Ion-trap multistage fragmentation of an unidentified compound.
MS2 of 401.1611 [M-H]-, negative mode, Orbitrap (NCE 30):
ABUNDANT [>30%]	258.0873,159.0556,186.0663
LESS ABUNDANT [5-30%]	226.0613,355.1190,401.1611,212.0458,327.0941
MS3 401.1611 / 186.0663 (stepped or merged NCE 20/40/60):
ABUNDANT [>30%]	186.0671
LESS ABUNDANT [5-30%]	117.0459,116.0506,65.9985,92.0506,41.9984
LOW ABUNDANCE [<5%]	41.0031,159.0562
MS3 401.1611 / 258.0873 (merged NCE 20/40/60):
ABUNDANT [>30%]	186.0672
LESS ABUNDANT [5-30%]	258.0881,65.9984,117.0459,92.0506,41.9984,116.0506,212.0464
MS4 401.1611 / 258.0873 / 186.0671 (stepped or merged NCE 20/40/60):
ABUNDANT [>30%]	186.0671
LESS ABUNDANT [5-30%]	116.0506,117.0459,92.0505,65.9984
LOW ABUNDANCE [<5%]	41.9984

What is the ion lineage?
C23H21N4O3-, minus C13H13NO2 gives C10H8N3O-
C23H21N4O3-, minus C10H9N gives C13H12N3O3-, minus C3H4O2 gives C10H8N3O-
{"formula": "C23H22N4O3", "smiles": "CCOC(=O)c1nn(-c2ccccc2)c(=O)cc1NCCc1c[nH]c2ccccc12"}
